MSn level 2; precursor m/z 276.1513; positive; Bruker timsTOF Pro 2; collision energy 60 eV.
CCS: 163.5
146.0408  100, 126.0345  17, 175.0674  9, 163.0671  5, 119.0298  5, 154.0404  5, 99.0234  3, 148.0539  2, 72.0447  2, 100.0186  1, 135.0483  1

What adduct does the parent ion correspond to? [M+H]+. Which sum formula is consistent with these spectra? C15H18FN3O. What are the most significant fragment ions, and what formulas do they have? 175.0674 C10H8FN2+, 163.0671 C9H8FN2+, 146.0408 C9H5FN+. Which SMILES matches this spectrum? CCCNC(=O)CCNc1ccc2ccc(F)cc2n1.
